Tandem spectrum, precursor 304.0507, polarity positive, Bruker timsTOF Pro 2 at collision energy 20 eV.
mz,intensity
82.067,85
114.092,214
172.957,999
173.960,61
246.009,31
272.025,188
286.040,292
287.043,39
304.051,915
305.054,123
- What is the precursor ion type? [M+H]+
- Give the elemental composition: C13H15Cl2NO3
- Annotate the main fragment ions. 286.040 C13H14Cl2NO2+; 272.025 C12H12Cl2NO2+; 246.009 C10H10Cl2NO2+; 172.957 C7H3Cl2O+; 114.092 C6H12NO+; 82.067 C5H8N+
- Neutral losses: H2O (water) to 286.040; CH4O (methanol) to 272.025
- What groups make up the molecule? amide, alcohol, methoxy, benzene ring, pyrrolidine, aryl chloride
- SMILES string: COC1CC(CO)N(C(=O)c2cc(Cl)ccc2Cl)C1
